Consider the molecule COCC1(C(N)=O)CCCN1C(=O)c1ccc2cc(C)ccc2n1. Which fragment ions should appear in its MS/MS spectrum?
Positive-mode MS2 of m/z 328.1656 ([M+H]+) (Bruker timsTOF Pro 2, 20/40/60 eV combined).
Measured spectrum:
dominant (>30%) | 142.0663 [C10H8N+]; 283.1459 [C17H19N2O2+]
intermediate (5-30%) | 115.0549; 170.0609 [C11H8NO+]
minor (<5%) | 116.0513; 140.0501 [C10H6N+]; 160.0766; 223.1238 [C15H15N2+]; 255.1501 [C16H19N2O+]; 296.1404 [C17H18N3O2+]; 311.1414 [C18H19N2O3+]; 328.1664 [C18H22N3O3+]
Collision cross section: 172.5
